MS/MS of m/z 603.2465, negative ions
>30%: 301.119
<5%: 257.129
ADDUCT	[2M-H]-
FORMULA	C16H18N2O4
FRAGMENTS	301.119 C16H17N2O4-
NAME	2-[(4-{spiro[2.3]hexane-5-amido}phenyl)formamido]acetic acid
SMILES	C1CC12CC(C(=O)Nc1ccc(C(=O)NCC(=O)O)cc1)C2
INSTRUMENT	Bruker timsTOF Pro 2
COLLISION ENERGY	20 eV
CCS	251.0
